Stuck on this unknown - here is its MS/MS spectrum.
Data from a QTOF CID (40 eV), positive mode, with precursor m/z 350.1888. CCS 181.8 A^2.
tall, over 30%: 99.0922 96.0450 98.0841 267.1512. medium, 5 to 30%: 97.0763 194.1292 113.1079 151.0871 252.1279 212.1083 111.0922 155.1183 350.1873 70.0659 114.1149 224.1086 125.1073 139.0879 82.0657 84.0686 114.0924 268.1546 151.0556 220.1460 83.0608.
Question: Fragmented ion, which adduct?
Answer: [M+H]+
Question: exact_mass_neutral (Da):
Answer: 349.1802
Question: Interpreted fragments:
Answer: 267.1512 C14H20FN2O2+; 194.1292 C10H16N3O+; 99.0922 C5H11N2+; 98.0841 C5H10N2+; 97.0763 C5H9N2+
Question: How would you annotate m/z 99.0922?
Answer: C5H11N2+
Question: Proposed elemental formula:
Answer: C18H24FN3O3
Question: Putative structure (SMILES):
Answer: c1cc(F)ccc1OCC(O)CN1CCN(Cc2cc(C)no2)CC1
